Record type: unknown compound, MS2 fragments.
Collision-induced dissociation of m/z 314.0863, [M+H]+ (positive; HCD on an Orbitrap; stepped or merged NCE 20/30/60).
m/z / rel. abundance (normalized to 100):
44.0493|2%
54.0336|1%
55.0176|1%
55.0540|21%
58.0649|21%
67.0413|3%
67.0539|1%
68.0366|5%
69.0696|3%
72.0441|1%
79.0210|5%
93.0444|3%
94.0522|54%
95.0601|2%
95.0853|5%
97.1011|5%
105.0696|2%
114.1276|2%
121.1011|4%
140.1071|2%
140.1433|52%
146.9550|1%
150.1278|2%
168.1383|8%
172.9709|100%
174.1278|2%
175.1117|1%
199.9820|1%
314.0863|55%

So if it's [M+H]+, the molecule itself is 314.0863 - 1.0073 = 313.0790 Da.
Allowing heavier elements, C13H20BrN3O fits at +0.2 ppm (RDBE 5).
Major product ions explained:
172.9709 C5H6BrN2+, loss of C8H15NO
168.1383 C10H18NO+, loss of C3H3BrN2
140.1433 C9H18N+, loss of C4H3BrN2O
97.1011 C7H13+, loss of C6H8BrN3O
95.0853 C7H11+, loss of C6H10BrN3O
94.0522 C5H6N2+, loss of C8H15BrNO
68.0366 C3H4N2+, loss of C10H17BrNO
58.0649 C3H8N+, loss of C10H13BrN2O
55.0540 C4H7+, loss of C9H14BrN3O
Likely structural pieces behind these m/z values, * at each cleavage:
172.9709 *C(C)n1cc(Br)cn1
168.1383 *C(C)C(=O)NCCC1CCCC1
97.1011 *CCC1CCCC1
95.0853 *CCC1CCCC1
Pretty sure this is CC(C(=O)NCCC1CCCC1)n1cc(Br)cn1 - formula checks out as C13H20BrN3O.
